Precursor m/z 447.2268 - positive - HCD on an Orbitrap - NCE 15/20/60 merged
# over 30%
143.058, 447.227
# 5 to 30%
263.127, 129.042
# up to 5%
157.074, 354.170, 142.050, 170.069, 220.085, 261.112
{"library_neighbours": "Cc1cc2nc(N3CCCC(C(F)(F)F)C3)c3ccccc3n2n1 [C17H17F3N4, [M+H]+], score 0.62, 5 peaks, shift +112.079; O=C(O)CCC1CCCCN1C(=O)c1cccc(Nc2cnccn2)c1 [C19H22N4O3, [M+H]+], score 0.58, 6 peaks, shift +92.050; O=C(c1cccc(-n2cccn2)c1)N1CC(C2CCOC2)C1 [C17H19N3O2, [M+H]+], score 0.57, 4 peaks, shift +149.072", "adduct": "[M+Na]+", "formula": "C26H28N6", "precursor_ion": "C26H28N6Na+", "fragments": "263.127 C14H16N4Na+; 143.058 C7H8N2Na+; 129.042 C6H6N2Na+", "class": "Pyridines and derivatives / 2-pyridylmethylamines", "smiles": "c1ccc(CN(CCN(Cc2ccccn2)Cc2ccccn2)Cc2ccccn2)nc1", "name": "TPEN"}
